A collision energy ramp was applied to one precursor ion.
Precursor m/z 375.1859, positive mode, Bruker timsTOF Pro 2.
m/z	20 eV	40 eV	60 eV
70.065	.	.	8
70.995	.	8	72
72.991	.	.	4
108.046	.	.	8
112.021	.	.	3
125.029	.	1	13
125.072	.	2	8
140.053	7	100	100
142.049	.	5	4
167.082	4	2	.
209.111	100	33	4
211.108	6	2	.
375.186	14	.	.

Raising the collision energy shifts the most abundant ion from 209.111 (C11H17N2S+) to 140.053 (C7H10NS+).
1. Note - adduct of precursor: [M+H]+
2. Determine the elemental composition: C19H26N4O2S
3. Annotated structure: CCCc1nc(CN2CCC(Oc3ccnc(CNC(C)=O)c3)C2)cs1
